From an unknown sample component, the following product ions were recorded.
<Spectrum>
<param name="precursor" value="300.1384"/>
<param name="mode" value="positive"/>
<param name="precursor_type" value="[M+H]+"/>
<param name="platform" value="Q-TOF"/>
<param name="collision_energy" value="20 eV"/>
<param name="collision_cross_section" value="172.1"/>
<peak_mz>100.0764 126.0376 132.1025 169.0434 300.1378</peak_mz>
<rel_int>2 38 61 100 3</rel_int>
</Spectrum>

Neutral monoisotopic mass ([M+H]+): 300.1384 - 1.0073 = 299.1311 Da
Within 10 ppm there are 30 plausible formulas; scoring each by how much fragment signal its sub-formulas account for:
C8H16F3N7O2 -2.1 ppm, 31%
C13H21N3O3S +2.5 ppm, 100%
C12H23ClFNO4 +3.9 ppm, 81%
C11H23FNO5P +4.5 ppm, 81%
C9H21N3O8 -5.8 ppm, 31%
Assigning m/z 126.0376 as C6H8NS+ works for C13H21N3O3S; the same peak has no subformula in C12H23ClFNO4.
The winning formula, C13H21N3O3S, shows a +2.5 ppm deviation and RDBE 5.
Given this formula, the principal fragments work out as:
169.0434 C7H9N2OS+, loss of C6H13NO2
132.1025 C6H14NO2+, loss of C7H8N2OS
126.0376 C6H8NS+, loss of C7H14N2O3
Cleavage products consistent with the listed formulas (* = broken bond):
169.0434 *C(=O)NCc1ncc(CC)s1
132.1025 *N1CCOC(COC)C1
126.0376 *Cc1ncc(CC)s1
So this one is N-[(5-ethyl-1,3-thiazol-2-yl)methyl]-2-(methoxymethyl)morpholine-4-carboxamide, C13H21N3O3S, with SMILES CCc1cnc(CNC(=O)N2CCOC(COC)C2)s1.
